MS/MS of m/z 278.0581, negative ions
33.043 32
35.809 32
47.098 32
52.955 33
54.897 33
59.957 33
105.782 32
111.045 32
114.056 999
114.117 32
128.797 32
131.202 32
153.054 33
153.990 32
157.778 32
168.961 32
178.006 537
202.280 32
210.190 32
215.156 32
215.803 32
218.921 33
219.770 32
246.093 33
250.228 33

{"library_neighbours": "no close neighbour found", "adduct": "[M-H]-", "candidate_formulas": "C13H14NO4P (-2.4 ppm), C14H14ClNO3 (-3.0 ppm), C8H6FN9O2 (+9.1 ppm); 37 CHNOPSFCl formulas within 10 ppm", "formula": "C14H14ClNO3", "precursor_ion": "C14H13ClNO3-", "smiles": "O=C(O)C1CCN(C(=O)C2Cc3ccc(Cl)cc32)C1", "instrument": "Bruker timsTOF Pro 2", "collision_energy": "60 eV", "ccs": "178.9"}
